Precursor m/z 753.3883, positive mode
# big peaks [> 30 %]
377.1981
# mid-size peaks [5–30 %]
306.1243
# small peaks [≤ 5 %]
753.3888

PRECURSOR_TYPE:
[2M+H]+
What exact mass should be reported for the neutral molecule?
376.1899
Molecular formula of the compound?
C22H24N4O2
How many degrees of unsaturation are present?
13
Q: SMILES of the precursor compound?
Cc1cc(C(=O)N2CCCC2)ccc1NCc1cc(=O)n2cccc(C)c2n1
Which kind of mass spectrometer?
Bruker timsTOF Pro 2
Which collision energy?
20 eV
CCS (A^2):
267.6
